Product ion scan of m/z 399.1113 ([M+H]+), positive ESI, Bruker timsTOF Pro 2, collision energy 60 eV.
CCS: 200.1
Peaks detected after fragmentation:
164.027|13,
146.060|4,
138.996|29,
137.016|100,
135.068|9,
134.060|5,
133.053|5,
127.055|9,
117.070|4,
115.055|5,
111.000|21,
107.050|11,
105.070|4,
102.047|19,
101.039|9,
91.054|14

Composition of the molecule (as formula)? C21H19ClN2O4. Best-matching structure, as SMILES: O=C(Cc1coc(-c2ccc(Cl)cc2)n1)N1CCOC(c2cccc(O)c2)C1.
